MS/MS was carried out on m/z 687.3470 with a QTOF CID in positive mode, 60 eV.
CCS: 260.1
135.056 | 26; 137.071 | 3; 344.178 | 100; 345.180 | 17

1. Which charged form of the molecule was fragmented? [2M+H]+
2. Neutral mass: 343.1696
3. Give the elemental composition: C19H22FN3O2
4. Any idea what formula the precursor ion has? C38H45F2N6O4+
5. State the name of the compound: {3-[(4-fluorophenyl)methyl]-1-[6-(methylamino)pyridine-3-carbonyl]pyrrolidin-3-yl}methanol
6. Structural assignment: CNc1ccc(C(=O)N2CCC(CO)(Cc3ccc(F)cc3)C2)cn1
